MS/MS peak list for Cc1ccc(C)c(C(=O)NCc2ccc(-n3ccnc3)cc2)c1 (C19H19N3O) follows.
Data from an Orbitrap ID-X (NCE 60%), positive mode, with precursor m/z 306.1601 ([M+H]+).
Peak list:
mz,intensity,formula
105.0696,15,C8H9+
130.0647,39,C9H8N+
133.0642,13,C9H9O+
157.0756,96,C10H9N2+
158.0835,100,C10H10N2+
306.1602,38,C19H20N3O+
